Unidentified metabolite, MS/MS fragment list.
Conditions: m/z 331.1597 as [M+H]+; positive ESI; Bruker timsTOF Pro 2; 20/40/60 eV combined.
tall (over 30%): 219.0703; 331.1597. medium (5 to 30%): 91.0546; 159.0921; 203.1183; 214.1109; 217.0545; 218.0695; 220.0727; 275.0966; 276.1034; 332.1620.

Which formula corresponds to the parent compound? C17H22N4OS
Any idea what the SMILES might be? n1nc(SCC(=C)C)n(-c2cccc(C)c2)c1N1CCOCC1
